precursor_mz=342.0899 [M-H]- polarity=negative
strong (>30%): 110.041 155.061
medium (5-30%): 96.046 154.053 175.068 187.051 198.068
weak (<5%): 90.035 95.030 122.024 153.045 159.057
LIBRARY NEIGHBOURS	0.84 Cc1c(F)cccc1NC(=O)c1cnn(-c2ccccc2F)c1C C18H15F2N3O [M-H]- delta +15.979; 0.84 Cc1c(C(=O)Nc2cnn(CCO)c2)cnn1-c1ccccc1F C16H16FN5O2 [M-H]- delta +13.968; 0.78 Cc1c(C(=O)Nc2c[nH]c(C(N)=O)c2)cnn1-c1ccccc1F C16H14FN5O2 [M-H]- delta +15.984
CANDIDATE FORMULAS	C7H18ClF4N7S (+0.8 ppm), C17H14FN3O4 (+1.0 ppm), C10H22N3O6PS (+1.4 ppm), C18H15F2N3S (+5.0 ppm), C11H23Cl2N5OS (-8.3 ppm); 80 CHNOPSFCl formulas within 10 ppm
FORMULA	C17H14FN3O4
NAME	5-({[1-(2-fluorophenyl)-5-methyl-1H-pyrazol-4-yl]formamido}methyl)furan-2-carboxylic acid
SMILES	Cc1c(C(=O)NCc2ccc(C(=O)O)o2)cnn1-c1ccccc1F
INSTRUMENT	Bruker timsTOF Pro 2
COLLISION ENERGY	40 eV
CCS	180.4
